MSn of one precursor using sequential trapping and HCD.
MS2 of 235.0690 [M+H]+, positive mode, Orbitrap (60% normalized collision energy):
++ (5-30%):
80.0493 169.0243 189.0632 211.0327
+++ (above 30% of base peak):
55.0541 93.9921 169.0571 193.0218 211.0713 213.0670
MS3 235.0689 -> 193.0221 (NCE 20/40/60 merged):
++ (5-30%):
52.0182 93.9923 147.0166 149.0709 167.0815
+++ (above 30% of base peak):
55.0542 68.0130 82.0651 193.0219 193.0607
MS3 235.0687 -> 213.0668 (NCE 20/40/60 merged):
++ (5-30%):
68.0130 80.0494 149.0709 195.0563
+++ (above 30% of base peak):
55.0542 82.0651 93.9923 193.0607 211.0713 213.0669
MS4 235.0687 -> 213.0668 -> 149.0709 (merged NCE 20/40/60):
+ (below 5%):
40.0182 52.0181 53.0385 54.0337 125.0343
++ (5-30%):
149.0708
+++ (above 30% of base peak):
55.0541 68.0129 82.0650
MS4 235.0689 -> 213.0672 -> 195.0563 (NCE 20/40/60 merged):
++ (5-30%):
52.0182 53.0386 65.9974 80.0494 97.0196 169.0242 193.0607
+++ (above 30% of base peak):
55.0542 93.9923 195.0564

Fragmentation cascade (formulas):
C9H10F3N2O2+ -(C3H6)-> C6H4F3N2O2+
What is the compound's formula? C9H9F3N2O2. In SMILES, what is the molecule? O=C(O)c1c(C(F)(F)F)nc2n1CCCC2.
